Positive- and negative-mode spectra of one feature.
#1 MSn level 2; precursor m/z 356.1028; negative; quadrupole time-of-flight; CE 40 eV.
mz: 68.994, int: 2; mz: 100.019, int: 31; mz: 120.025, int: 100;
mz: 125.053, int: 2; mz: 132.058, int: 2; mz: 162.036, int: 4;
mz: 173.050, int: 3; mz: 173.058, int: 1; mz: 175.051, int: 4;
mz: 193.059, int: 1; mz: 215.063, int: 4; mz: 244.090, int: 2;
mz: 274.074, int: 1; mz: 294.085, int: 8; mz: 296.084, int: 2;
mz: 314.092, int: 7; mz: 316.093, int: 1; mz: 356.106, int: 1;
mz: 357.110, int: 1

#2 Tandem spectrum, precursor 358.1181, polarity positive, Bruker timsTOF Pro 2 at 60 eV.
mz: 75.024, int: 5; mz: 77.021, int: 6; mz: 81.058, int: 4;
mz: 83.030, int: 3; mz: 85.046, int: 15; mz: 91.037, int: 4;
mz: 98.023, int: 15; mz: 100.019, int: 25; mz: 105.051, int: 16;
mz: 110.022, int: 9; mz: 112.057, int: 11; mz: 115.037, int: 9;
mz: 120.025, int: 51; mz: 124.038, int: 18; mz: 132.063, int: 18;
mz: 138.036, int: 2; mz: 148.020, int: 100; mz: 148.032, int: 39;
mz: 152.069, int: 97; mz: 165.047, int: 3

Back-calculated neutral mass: 357.1101 from 356.1028 as [M-H]-, 357.1108 from 358.1181 as [M+H]+.
1. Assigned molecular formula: C16H15F4N3O2
2. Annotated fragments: from the [M-H]- precursor, 314.092 C14H12F4N3O-; 294.085 C14H11F3N3O-; 162.036 C9H5FNO-; 120.025 C7H3FN-; 100.019 C7H2N-
3. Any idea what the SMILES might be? CC(=O)N1CC(NC(=O)c2ccc(F)c(C#N)c2)CCC1C(F)(F)F
